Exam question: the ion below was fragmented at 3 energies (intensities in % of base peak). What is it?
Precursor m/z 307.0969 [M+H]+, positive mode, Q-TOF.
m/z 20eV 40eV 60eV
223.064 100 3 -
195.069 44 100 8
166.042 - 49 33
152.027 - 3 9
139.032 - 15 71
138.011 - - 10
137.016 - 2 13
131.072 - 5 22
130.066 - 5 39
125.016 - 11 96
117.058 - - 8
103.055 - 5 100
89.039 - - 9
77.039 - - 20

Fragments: 223.064 C11H12ClN2O+; 195.069 C10H12ClN2+; 166.042 C9H9ClN+; 138.011 C7H5ClN+; 137.016 C8H6Cl+; 131.072 C9H9N+; 130.066 C9H8N+; 125.016 C7H6Cl+
Formula: C14H15ClN4O2
Smiles: C1CNC(=O)C(c2ccccc2Cl)N1Cc1nc(C)no1
